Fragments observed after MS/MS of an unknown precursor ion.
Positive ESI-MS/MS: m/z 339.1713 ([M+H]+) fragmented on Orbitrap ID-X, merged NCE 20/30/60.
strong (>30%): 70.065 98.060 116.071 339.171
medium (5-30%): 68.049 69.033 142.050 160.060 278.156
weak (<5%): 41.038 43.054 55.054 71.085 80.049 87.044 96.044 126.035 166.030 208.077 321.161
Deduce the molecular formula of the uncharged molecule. C17H23FN2O4. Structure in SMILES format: O=C(O)C1CCN(C(=O)Nc2ccc(OCCC(C)C)c(F)c2)C1.
